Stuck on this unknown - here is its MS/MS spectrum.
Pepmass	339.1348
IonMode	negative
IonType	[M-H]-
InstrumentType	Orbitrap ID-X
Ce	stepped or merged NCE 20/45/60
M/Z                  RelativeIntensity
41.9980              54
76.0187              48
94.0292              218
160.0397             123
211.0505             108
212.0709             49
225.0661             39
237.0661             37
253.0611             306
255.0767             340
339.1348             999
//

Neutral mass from [M-H]-: 339.1348 + 1.0073 = 340.1421 Da.
Tolerance 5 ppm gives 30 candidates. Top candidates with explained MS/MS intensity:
C9H18F2N8O4 +0.5 ppm, 91%
C19H20N2O4 -0.7 ppm, 100%
C10H22FN6O4P -1.0 ppm, 91%
C12H17FN8O3 +3.9 ppm, 92%
We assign C19H20N2O4, which fits the MS/MS peaks best (-0.7 ppm; RDBE = 11).
With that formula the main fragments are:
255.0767 C14H11N2O3-, loss of C5H8O
253.0611 C14H9N2O3-, loss of C5H10O
237.0661 C14H9N2O2-, loss of C5H10O2
225.0661 C13H9N2O2-, loss of C6H10O2
211.0505 C12H7N2O2-, loss of C7H12O2
160.0397 C9H6NO2-, loss of C10H13NO2
94.0292 C5H4NO-, loss of C14H15NO3
76.0187 C5H2N-, loss of C14H17NO4
41.9980 CNO-, loss of C18H19NO3; cyanate
Explained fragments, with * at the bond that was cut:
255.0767 *Oc1ccc(C(=O)Nc2cccc(C(C)=O)c2)cn1
253.0611 *Oc1ccc(C(=O)Nc2cccc(C(C)=O)c2)cn1
237.0661 *c1ccc(C(=O)Nc2cccc(C(C)=O)c2)cn1
225.0661 *C(=O)c1cccc(NC(=O)c2ccc(*)nc2)c1
The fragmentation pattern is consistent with CC(=O)c1cccc(NC(=O)c2ccc(OC3CCOCC3)nc2)c1, formula C19H20N2O4.
